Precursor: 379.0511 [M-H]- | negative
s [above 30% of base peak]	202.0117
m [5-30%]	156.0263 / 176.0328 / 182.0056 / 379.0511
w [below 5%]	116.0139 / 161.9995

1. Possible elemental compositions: C10H16N6O6S2 (+2.9 ppm), C15H10F6N2O3 (-3.1 ppm), C13H19Cl2N4O3P (+3.1 ppm), C13H12F4N4O3S (+4.6 ppm), C10H17FO14 (-4.9 ppm); 95 CHNOPSFCl formulas within 5 ppm
2. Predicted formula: C15H10F6N2O3
3. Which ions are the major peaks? 202.0117 C8H3F3NO2-, 182.0056 C8H2F2NO2-, 156.0263 C7H4F2NO-
4. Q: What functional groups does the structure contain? phenol; urea; benzene ring; trifluoromethyl
5. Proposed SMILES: O=C(Nc1cc(C(F)(F)F)ccc1O)Nc1cc(C(F)(F)F)ccc1O
6. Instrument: Orbitrap ID-X
7. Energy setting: stepped or merged NCE 15/20/60
